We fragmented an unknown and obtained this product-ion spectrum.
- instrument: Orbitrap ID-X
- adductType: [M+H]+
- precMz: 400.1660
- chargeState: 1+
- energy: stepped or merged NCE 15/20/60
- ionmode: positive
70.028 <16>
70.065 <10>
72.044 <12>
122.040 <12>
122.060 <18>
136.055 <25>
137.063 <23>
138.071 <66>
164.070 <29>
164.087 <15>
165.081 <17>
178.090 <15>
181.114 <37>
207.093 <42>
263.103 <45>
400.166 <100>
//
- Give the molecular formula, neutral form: C21H22FN3O4
- What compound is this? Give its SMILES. c1c(NC(=O)C(=O)N2CCN(c3ccc(F)cc3)CC2)ccc2c1OC(C)(C)O2
